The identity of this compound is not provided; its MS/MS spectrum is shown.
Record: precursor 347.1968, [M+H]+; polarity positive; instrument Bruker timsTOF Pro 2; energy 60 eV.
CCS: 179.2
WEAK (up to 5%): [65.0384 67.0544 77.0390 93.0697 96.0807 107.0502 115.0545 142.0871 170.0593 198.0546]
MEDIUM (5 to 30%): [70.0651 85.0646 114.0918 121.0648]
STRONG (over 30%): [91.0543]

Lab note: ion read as [M+H]+, so M = 347.1968 - 1.0073 = 346.1895 Da.
Within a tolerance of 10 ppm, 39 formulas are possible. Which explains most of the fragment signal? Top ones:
C19H26N2O4 +0.8 ppm, 99%
C17H23FN6O -6.4 ppm, 99%
C15H22N8O2 +8.5 ppm, 100%
Equally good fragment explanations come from C19H26N2O4 and C15H22N8O2. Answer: C19H26N2O4, with +0.8 ppm error and RDBE 8.
Assigned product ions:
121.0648 C8H9O+, loss of C11H18N2O3
114.0918 C6H12NO+, loss of C13H15NO3
93.0697 C7H9+, loss of C12H18N2O4
91.0543 C7H7+, loss of C12H20N2O4; benzyl/tropylium
85.0646 C5H9O+, loss of C14H18N2O3
70.0651 C4H8N+, loss of C15H19NO4
65.0384 C5H5+, loss of C14H22N2O4
The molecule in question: N-cyclopropyl-2-(3-hydroxy-2-oxoazepan-1-yl)-N-[(2-methoxyphenyl)methyl]acetamide (C19H26N2O4), SMILES COc1ccccc1CN(C(=O)CN1CCCCC(O)C1=O)C1CC1.
Stereochemistry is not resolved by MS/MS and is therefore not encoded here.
